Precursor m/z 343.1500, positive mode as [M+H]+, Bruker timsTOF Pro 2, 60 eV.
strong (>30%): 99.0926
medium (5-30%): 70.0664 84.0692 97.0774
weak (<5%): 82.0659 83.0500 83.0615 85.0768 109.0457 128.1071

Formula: C16H23FN2O3S
Name: 1-(3-fluoro-5-methylbenzenesulfonyl)-4-[(oxolan-3-yl)methyl]piperazine
Smiles: C1OCCC1CN1CCN(S(=O)(=O)c2cc(C)cc(F)c2)CC1
